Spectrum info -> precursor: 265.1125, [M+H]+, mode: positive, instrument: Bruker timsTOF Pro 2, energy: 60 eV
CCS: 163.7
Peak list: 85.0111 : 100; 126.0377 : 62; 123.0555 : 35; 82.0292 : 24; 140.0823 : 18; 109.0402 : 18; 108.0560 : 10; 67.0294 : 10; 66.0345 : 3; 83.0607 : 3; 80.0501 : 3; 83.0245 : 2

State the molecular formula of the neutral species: C12H16N4OS. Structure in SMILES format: COc1nc(C)cc(NCc2sc(C)nc2C)n1.
